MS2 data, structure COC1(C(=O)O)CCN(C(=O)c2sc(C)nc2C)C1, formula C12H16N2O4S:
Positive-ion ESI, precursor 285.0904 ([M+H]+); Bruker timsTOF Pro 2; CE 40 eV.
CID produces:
70.996:17 100.076:4[C5H10NO+] 112.022:19[C5H6NS+] 114.038:4[C5H8NS+] 140.017:100[C6H6NOS+] 169.043:53[C7H9N2OS+] 225.070:77[C10H13N2O2S+] 285.091:4[C12H17N2O4S+]
CCS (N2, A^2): 165.4
